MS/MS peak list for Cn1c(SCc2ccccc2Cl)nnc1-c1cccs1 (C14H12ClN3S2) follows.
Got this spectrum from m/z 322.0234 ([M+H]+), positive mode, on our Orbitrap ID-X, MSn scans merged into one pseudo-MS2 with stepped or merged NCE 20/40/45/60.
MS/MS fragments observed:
[63.0229]=0.10
[89.0385]=0.22 <C7H5+>
[90.0463]=0.10 <C7H6+>
[98.9995]=0.12
[124.0214]=0.24
[125.0151]=1.00 <C7H6Cl+>
[197.0076]=0.27 <C7H7N3S2+>
[322.0231]=0.68 <C14H13ClN3S2+>
